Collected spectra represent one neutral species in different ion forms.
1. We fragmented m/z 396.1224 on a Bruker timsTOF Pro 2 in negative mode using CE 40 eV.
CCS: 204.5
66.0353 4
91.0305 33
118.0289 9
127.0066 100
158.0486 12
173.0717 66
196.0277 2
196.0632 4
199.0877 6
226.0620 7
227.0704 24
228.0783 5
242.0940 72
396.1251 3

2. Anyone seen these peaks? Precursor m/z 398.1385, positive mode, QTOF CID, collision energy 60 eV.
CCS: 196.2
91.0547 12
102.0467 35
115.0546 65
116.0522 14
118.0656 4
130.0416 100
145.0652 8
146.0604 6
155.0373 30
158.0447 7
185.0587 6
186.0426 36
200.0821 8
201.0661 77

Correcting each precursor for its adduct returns 397.1297 from 396.1224 as [M-H]-, 397.1312 from 398.1385 as [M+H]+.
Which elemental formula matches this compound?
C20H20ClN5O2
Propose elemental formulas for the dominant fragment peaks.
from the [M+H]+ precursor, 201.0661 C11H9N2O2+; 200.0821 C11H10N3O+; 155.0373 C7H8ClN2+; 118.0656 C8H8N+; 91.0547 C7H7+
Q: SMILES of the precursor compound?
COc1ccccc1-c1cc(C(=O)N2CCN(c3ncccc3Cl)CC2)[nH]n1
